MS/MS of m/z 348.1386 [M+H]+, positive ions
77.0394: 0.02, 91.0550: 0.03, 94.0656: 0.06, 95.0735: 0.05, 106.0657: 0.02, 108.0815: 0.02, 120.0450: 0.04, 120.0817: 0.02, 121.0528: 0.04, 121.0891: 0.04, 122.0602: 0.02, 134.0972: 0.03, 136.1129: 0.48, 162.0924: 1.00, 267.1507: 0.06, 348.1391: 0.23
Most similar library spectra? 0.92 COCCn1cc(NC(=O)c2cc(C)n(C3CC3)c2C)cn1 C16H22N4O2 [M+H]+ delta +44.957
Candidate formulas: C12H24F3N3OS2 (+0.1 ppm), C15H26NO4PS (-2.0 ppm), C17H21N3O3S (+2.8 ppm), C10H21F3N5O3P (-6.0 ppm); 72 CHNOPSFCl formulas within 10 ppm
Which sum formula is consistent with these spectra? C17H21N3O3S
Which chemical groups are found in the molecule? amide, sulfonamide, benzene ring
Any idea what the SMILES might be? Cc1cc(C(=O)Nc2ccc(CS(N)(=O)=O)cc2)c(C)n1C1CC1
Instrument: Bruker timsTOF Pro 2
Energy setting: stepped 20/40/60 eV
Collision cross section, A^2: 189.4
